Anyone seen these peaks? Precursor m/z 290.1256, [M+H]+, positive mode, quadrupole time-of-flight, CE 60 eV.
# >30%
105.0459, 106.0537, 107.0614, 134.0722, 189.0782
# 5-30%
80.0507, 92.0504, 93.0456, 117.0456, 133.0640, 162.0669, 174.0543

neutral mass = 289.1175
formula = C13H15N5O3
fragments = 189.0782 C9H9N4O+; 162.0669 C8H8N3O+; 134.0722 C7H8N3+
smiles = N1CCN(C(=O)c2cc(C)nc3c2c(=O)[nH]n3C)CC1=O
